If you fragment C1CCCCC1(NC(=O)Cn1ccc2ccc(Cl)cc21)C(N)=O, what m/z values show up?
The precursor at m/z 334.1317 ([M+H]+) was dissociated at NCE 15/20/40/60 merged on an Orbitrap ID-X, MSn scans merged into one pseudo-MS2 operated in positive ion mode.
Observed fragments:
102.0463: 0.032
128.0493: 0.106
129.0572: 0.032
146.0599: 0.023
164.0261: 1.000
289.1102: 0.356
317.1050: 0.027
